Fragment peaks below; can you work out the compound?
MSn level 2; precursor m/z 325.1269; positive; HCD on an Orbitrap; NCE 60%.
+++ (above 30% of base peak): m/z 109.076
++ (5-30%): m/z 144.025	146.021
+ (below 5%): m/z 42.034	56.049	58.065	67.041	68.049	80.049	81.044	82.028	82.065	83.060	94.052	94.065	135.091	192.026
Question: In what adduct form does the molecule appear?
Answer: [M+H]+
Question: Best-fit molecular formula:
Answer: C15H15F3N4O
Question: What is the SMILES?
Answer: c1(C(F)(F)F)cccnc1C(=O)N1CCCc2c(cnn2C)C1
